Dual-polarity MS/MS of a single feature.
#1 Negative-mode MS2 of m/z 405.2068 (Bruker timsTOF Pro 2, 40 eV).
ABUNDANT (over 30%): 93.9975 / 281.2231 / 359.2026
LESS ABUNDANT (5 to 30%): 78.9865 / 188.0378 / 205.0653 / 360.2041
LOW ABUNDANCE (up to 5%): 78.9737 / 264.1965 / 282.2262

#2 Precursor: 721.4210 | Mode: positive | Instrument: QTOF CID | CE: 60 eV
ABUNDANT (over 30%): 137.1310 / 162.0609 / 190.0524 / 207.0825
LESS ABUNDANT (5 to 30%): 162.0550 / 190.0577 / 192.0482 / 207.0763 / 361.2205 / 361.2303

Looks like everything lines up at 360.2086 from 405.2068 as [M+HCOO]-; 360.2069 from 721.4210 as [2M+H]+ neutral.
- MolecularFormula: C17H32N2O4S
- Main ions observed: from the [M+HCOO]- precursor, 359.2026 C17H31N2O4S-; 281.2231 C16H29N2O2-; 205.0653 C7H13N2O3S-; 188.0378 C7H10NO3S-; 93.9975 CH4NO2S-
- Enter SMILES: CC1CC(C)(C)CC(CO)(NC(=O)C2CCN(S(C)(=O)=O)CC2)C1
